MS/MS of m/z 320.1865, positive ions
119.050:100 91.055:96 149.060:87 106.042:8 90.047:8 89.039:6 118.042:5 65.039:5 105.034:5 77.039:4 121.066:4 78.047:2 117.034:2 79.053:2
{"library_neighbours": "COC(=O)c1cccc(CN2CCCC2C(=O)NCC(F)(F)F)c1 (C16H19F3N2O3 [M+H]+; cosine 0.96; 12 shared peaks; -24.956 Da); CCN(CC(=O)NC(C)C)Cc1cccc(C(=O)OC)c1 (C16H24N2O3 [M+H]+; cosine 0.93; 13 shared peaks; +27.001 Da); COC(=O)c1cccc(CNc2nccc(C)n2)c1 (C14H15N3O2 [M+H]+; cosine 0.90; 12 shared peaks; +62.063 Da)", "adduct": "[M+H]+", "neutral_mass": "319.1784", "formula": "C18H25NO4", "diagnostic_ions": "105.034 = benzoyl; 91.055 = benzyl/tropylium; 77.039 = phenyl", "smiles": "COC(=O)c1cccc(CN2CC(O)C(O)CC23CCCC3)c1", "instrument": "Bruker timsTOF Pro 2", "collision_energy": "60 eV", "ccs": "178.2"}
